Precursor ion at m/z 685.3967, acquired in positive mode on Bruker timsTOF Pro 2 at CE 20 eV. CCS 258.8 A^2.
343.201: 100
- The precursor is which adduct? [2M+H]+
- Molecular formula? C20H26N2O3
- Unsaturation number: 9
